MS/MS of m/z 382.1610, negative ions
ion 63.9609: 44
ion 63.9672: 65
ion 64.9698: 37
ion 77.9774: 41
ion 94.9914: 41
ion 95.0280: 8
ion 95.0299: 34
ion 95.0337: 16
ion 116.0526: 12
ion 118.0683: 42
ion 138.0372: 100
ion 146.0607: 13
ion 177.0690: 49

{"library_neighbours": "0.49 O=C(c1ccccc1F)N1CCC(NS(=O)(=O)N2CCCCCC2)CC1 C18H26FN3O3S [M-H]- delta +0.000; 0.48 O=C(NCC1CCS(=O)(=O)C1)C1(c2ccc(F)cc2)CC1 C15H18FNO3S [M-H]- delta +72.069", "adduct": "[M-H]-", "formula": "C18H26FN3O3S", "precursor_ion": "C18H25FN3O3S-", "fragments": "94.9914 H3N2O2S-, 77.9774 CH2O2S-, 63.9609 O2S-", "groups": "amide; sulfonamide; benzene ring; piperidine; aryl fluoride", "smiles": "CC1CCCCN1S(=O)(=O)NC1CCN(C(=O)c2ccccc2F)CC1", "instrument": "Bruker timsTOF Pro 2", "collision_energy": "60 eV", "ccs": "194.7"}
